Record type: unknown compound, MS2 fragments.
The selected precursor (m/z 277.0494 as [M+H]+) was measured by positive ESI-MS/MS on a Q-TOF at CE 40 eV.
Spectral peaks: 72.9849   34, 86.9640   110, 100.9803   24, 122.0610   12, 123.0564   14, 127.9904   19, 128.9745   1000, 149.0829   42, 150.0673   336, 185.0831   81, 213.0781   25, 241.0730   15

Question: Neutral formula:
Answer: C12H9ClN4O2
Question: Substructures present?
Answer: pyridine, furan, pyrazole, aryl chloride
Question: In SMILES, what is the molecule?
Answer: Cn1[nH]cc2c(=NC(=O)c3ccoc3Cl)ccnc1-2
